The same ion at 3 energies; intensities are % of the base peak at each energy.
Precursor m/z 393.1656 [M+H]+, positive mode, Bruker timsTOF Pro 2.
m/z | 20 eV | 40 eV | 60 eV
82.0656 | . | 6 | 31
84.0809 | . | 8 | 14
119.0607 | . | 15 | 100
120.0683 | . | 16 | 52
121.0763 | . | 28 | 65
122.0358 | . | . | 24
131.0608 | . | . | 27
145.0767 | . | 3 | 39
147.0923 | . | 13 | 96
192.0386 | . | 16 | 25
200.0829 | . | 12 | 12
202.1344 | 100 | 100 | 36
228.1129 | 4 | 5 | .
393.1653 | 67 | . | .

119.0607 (C7H7N2+) becomes the base peak at high energy, while 202.1344 (C12H16N3+) holds that role at low energy.
formula	C18H19F3N6O
smiles	O=C(Nc1cnn(CC(F)(F)F)c1)N1CCC(c2c[nH]c3ncccc23)CC1
